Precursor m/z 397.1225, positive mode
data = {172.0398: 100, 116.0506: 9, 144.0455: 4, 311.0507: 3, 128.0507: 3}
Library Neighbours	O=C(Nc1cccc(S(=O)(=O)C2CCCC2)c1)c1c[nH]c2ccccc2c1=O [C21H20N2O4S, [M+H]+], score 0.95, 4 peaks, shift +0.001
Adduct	[M+H]+
Neutral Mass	396.1144
Formula	C21H20N2O4S
Fragments	172.0398 C10H6NO2+; 144.0455 C9H6NO+; 116.0506 C8H6N+
Smiles	O=C(Nc1cccc(S(=O)(=O)C2CCCC2)c1)c1cc2ccccc2[nH]c1=O
Instrument	Bruker timsTOF Pro 2
Collision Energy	40 eV
Ccs	193.4
